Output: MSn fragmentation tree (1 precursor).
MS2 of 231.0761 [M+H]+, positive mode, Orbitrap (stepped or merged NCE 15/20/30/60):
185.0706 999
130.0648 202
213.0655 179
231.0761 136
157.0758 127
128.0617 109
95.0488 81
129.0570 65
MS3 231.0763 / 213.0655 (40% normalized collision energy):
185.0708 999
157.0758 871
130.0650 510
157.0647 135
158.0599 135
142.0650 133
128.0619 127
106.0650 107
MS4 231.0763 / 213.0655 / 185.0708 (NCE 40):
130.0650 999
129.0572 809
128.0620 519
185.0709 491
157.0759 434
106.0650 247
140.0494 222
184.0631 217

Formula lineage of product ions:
C12H11N2O3+, minus H2O gives C12H9N2O2+, minus CO gives C11H9N2O+
Which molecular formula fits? C12H10N2O3. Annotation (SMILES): O=C(O)Cn1nc(-c2ccccc2)ccc1=O.
